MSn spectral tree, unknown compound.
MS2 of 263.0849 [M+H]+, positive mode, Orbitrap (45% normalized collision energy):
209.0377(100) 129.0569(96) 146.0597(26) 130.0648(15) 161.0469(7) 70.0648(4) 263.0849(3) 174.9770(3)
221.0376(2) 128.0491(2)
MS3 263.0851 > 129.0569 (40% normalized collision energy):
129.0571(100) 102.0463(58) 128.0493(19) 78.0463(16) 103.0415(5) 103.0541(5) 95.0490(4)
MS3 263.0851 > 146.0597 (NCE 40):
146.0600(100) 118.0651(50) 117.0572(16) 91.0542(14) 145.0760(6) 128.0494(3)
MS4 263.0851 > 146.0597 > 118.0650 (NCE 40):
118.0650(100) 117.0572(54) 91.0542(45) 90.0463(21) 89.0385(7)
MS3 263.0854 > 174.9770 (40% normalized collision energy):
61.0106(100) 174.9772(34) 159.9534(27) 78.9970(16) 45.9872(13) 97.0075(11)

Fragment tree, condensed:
C13H15N2O2S+ -(C4H8NO2S)-> C9H7N+
FORMULA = C13H14N2O2S
SMILES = O=S(=O)(NCC1CC1)c1ccc2ncccc2c1
